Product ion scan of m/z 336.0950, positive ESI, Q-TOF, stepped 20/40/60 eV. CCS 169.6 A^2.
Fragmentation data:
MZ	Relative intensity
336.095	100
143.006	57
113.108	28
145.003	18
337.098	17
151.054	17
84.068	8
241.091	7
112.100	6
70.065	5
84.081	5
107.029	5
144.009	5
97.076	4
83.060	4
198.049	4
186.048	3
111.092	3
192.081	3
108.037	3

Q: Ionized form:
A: [M+H]+
Q: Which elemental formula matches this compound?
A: C13H19ClFN3O2S
Q: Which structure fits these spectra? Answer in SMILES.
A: NS(=O)(=O)CCN1CCN(Cc2cc(F)ccc2Cl)CC1
